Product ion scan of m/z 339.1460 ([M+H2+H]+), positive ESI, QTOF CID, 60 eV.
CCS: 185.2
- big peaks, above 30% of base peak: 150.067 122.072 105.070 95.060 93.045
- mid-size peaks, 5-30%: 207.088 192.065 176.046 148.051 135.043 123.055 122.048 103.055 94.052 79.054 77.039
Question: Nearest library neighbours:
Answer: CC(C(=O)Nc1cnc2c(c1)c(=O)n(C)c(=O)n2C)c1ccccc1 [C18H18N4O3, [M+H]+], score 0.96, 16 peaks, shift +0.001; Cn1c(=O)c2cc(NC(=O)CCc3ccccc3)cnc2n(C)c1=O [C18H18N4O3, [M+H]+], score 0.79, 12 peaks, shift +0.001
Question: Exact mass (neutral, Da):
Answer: 336.1241
Question: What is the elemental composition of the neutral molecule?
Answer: C17H21ClN2O3
Question: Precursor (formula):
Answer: C17H24ClN2O3+
Question: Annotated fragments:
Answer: 123.055 C6H7N2O+; 105.070 C8H9+; 103.055 C8H7+; 95.060 C5H7N2+; 94.052 C5H6N2+; 93.045 C5H5N2+; 79.054 C6H7+; 77.039 C6H5+
Question: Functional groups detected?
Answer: amide, lactam, benzene ring, morpholine, aryl chloride
Question: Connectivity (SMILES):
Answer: CC1(C)COC(c2cccc(Cl)c2)CN1C(=O)C1CCC(=O)N1
